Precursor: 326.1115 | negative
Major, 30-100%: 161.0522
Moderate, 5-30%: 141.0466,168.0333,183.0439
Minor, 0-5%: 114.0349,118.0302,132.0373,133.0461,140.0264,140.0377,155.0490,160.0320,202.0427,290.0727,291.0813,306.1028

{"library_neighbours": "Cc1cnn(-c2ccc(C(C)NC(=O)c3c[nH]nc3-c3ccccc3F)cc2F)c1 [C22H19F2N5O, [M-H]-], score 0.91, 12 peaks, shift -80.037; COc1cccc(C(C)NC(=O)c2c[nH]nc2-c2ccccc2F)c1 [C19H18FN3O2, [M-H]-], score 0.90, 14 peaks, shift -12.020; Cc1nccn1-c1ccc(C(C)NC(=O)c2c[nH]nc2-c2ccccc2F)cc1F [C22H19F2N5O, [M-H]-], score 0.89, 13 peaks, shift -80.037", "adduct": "[M-H]-", "formula": "C18H15F2N3O", "precursor_ion": "C18H14F2N3O-", "fragments": "291.0813 C17H10FN3O-; 290.0727 C17H9FN3O-; 183.0439 C10H5N3O-; 168.0333 C10H4N2O-; 161.0522 C9H6FN2-", "smiles": "CC(NC(=O)c1c[nH]nc1-c1ccccc1F)c1cccc(F)c1", "instrument": "Bruker timsTOF Pro 2", "collision_energy": "40 eV", "ccs": "177.2"}
